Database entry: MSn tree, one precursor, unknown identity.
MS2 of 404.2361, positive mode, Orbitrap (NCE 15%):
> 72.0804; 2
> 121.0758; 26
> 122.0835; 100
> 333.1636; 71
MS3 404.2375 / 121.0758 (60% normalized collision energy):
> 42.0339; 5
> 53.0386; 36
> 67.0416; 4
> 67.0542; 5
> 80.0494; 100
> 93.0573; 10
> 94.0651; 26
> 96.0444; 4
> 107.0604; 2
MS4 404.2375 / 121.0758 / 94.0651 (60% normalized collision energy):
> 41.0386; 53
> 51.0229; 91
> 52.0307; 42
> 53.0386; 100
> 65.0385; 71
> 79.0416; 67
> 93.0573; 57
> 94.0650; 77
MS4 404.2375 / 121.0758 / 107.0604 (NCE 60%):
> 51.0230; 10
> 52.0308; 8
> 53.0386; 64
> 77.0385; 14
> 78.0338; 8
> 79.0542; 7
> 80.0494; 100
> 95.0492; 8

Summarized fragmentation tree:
C22H34N3O2S+, minus C15H25NO2S gives C7H9N2+, minus CHN gives C6H8N+
C22H34N3O2S+, minus C15H25NO2S gives C7H9N2+, minus CH2 gives C6H7N2+
- PRECURSOR_TYPE: [M+H]+
- Elemental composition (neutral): C22H33N3O2S
- Proposed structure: Cc1c(C)c(C)c(S(=O)(=O)NCC(c2cccn2C)N2CCCC2)c(C)c1C
